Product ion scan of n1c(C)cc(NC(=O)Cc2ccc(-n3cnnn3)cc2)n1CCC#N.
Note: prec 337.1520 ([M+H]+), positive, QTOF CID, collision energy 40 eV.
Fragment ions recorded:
s [> 30 %]: m/z 98.072 / 131.061
m [5–30 %]: m/z 81.046 / 104.050 / 110.072 / 134.072 / 151.099
w [≤ 5 %]: m/z 77.039 / 97.064
